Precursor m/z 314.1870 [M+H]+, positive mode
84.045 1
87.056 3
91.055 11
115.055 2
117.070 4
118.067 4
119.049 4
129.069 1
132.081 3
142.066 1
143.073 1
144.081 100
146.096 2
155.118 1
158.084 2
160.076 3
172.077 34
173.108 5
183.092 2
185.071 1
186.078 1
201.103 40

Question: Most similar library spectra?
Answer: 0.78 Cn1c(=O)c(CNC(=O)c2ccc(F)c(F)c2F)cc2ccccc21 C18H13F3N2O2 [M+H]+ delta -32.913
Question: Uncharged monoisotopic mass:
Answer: 313.1790
Question: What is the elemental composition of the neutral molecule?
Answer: C18H23N3O2
Question: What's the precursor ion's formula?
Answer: C18H24N3O2+
Question: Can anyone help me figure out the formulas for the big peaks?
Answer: 201.103 C12H13N2O+; 173.108 C11H13N2+; 172.077 C11H10NO+; 144.081 C10H10N+; 91.055 C7H7+
Question: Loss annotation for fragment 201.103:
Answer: C6H11NO
Question: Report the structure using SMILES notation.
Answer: Cc1ccc(-c2cc(CN(CC(N)=O)C3CCCC3)on2)cc1
Question: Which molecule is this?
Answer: 2-[cyclopentyl({[3-(4-methylphenyl)-1,2-oxazol-5-yl]methyl})amino]acetamide
Question: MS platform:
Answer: Bruker timsTOF Pro 2
Question: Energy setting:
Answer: 40 eV
Question: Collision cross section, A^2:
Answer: 181.1
